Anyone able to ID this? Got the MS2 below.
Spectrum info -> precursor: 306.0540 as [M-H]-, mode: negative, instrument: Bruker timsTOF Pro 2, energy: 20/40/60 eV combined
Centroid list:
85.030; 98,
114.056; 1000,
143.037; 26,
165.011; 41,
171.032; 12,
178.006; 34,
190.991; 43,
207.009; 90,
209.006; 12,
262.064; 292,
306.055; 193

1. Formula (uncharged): C15H14ClNO4
2. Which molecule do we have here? 1-[2-(6-chloro-1-benzofuran-3-yl)acetyl]-3-methylazetidine-3-carboxylic acid
3. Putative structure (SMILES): CC1(C(=O)O)CN(C(=O)Cc2coc3cc(Cl)ccc23)C1
